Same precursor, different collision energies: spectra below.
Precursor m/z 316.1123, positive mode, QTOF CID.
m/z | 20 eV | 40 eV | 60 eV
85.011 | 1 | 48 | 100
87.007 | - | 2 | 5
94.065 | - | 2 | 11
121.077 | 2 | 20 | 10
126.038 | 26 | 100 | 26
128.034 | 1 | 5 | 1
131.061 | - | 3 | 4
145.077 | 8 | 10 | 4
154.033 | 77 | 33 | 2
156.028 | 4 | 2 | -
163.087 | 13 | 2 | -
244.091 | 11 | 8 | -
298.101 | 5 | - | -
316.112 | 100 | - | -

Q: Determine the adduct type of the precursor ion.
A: [M+H]+
Q: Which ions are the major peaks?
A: 244.091 C13H14N3S+, 163.087 C9H11N2O+, 154.033 C7H8NOS+, 126.038 C6H8NS+, 121.077 C7H9N2+, 94.065 C6H8N+
Q: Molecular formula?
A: C16H17N3O2S
Q: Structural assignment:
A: O=C1CCN(C(=O)Cc2nc(C)sc2C)c2ccccc2N1
